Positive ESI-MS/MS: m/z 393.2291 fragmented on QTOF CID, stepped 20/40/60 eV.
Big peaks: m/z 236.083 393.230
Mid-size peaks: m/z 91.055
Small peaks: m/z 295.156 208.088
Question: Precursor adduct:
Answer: [M+H]+
Question: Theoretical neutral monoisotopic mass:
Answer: 392.2212
Question: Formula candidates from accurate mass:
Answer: C23H28N4O2 (+1.5 ppm), C15H33ClN8S (-4.9 ppm), C16H33N4O5P (+7.6 ppm); 55 CHNOPSFCl formulas within 10 ppm
Question: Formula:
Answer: C23H28N4O2
Question: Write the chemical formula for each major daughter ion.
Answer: 236.083 C14H10N3O+; 91.055 C7H7+
Question: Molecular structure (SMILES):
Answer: CCCN(CC1CCCCO1)C(=O)c1cnc2c(cnn2Cc2ccccc2)c1
Question: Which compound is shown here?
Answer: 1-benzyl-N-[(oxan-2-yl)methyl]-N-propyl-1H-pyrazolo[3,4-b]pyridine-5-carboxamide
